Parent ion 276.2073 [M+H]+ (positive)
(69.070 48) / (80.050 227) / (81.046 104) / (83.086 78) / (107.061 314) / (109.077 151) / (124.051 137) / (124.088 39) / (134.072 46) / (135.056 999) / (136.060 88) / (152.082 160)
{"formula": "C16H25N3O", "fragments": "135.056 C7H7N2O+, 107.061 C6H7N2+, 80.050 C5H6N+", "groups": "amide; pyrazole", "smiles": "CCCCC1CCCC1NC(=O)c1c[nH]nc1C1CC1", "instrument": "Bruker timsTOF Pro 2", "collision_energy": "40 eV", "ccs": "172.1"}
